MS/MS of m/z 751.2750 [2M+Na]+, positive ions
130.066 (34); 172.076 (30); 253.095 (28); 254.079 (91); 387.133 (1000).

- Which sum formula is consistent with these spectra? C21H20N2O4
- Fragment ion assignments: 254.079 C13H13NNaO3+, 172.076 C11H10NO+, 130.066 C9H8N+
- Count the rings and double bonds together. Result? 13
- Putative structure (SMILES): CC(=O)N1C=Cc2ccccc2C1CC(=O)NC(C(=O)O)c1ccccc1
- MS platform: Bruker timsTOF Pro 2
- Energy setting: 20/40/60 eV combined
- Collision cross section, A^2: 278.9
